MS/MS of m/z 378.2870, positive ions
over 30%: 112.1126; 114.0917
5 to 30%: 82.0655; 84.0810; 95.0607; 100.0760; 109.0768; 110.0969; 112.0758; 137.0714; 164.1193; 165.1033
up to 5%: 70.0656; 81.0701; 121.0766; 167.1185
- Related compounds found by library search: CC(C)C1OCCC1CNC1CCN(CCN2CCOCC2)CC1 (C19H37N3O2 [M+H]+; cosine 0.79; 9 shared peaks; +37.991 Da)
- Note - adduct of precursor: [M+H]+
- Which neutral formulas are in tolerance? C20H35N5O2 (+1.7 ppm), C20H43NOS2 (+3.0 ppm), C19H40ClN3O2 (-3.1 ppm), C15H36ClN9 (+4.0 ppm); 12 CHNOPSFCl formulas within 10 ppm
- Anyone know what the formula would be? C20H35N5O2
- What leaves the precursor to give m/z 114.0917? C14H24N4O
- Can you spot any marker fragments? 100.0760 = methylene-morpholinium; 84.0810 = tetrahydropyridinium (piperidine type)
- Sum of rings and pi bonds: 6
- 2D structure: Cn1cc(C2OCCCC2NC2CCN(CCN3CCOCC3)CC2)cn1
- Known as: N-[(2R,3S)-2-(1-methyl-1H-pyrazol-4-yl)oxan-3-yl]-1-[2-(morpholin-4-yl)ethyl]piperidin-4-amine
- Instrument: Bruker timsTOF Pro 2
- CE: 60 eV
- Collision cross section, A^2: 192.8
